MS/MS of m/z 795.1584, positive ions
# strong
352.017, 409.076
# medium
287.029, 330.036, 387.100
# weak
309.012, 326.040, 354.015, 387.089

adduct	[2M+Na]+
neutral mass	386.0849
formula	C18H15FN4O3S
precursor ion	C36H30F2N8NaO6S2+
instrument	Bruker timsTOF Pro 2
collision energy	40 eV
ccs	256.8
